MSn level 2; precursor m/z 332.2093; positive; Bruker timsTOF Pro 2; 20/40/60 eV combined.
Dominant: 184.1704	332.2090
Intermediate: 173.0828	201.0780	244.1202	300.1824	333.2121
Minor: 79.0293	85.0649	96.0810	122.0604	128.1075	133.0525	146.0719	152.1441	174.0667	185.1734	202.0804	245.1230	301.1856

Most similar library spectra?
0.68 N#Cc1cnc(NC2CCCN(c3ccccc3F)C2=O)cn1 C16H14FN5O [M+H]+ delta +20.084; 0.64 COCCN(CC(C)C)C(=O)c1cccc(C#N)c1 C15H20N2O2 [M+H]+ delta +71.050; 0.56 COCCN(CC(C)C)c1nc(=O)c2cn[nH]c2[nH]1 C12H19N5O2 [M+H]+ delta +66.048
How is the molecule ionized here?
[M+H]+
What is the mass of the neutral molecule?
331.2008
Formula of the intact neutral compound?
C17H25N5O2
Major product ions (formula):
300.1824 C16H22N5O+, 244.1202 C12H14N5O+, 201.0780 C10H9N4O+, 184.1704 C11H22NO+, 173.0828 C9H9N4+
Detected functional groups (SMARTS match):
methoxy, tertiary amine, piperidine
Tentative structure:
COC1(c2nc(-c3cnccn3)no2)CCN(CCC(C)C)CC1
What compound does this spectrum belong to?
2-{5-[4-methoxy-1-(3-methylbutyl)piperidin-4-yl]-1,2,4-oxadiazol-3-yl}pyrazine
